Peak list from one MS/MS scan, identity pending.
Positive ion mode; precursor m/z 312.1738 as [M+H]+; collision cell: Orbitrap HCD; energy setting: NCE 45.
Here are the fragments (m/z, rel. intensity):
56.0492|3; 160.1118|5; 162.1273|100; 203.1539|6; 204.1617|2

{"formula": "C15H25N3O2S", "smiles": "Cc1cc(C)c(N2CCN(S(=O)(=O)N(C)C)CC2)c(C)c1", "name": "4-mesityl-N,N-dimethyl-1-piperazinesulfonamide"}
